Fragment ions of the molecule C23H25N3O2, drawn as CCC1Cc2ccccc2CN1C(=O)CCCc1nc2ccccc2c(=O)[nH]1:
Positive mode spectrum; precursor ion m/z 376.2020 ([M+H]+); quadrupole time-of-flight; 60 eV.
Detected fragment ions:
m/e;norm. int.;annotation
91.055;5;C7H7+
92.050;4;C6H6N+
117.070;5;C9H9+
120.045;7;
130.072;4;
144.045;5;C9H6NO+
145.102;6;C11H13+
161.072;6;C9H9N2O+
170.061;5;C11H8NO+
173.072;27;C10H9N2O+
187.087;100;C11H11N2O+
